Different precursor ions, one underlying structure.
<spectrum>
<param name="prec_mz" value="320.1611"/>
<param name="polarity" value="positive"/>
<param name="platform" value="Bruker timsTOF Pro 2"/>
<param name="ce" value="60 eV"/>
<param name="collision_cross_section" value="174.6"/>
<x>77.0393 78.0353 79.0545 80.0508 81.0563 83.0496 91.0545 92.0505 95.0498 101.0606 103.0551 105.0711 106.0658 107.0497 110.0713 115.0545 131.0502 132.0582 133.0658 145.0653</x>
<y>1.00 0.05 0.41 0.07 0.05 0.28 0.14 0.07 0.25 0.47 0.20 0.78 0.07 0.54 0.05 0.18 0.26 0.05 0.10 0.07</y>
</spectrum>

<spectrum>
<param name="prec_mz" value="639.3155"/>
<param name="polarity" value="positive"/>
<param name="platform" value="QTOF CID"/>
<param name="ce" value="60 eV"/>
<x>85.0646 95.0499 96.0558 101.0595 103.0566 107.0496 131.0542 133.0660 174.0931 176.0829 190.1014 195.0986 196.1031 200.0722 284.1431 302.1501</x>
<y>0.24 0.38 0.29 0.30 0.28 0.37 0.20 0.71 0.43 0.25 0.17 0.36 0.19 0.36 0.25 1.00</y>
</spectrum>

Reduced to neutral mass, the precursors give 319.1538 from 320.1611 as [M+H]+, 319.1541 from 639.3155 as [2M+H]+.
Chemical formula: C16H21N3O4
Give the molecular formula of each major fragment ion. from the [2M+H]+ precursor, 302.1501 C16H20N3O3+; 107.0496 C7H7O+; 101.0595 C5H9O2+; 96.0558 C4H6N3+; 95.0499 C6H7O+
What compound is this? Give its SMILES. OCc1cccc(OCc2cn(CC3(O)CCCOC3)nn2)c1
